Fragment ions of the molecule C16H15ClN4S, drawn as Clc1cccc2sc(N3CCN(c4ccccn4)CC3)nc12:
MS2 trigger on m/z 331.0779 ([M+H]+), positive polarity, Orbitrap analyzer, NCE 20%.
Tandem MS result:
m/z 121.076 = 36; 147.091 = 10; 211.009 = 24; 331.077 = 100
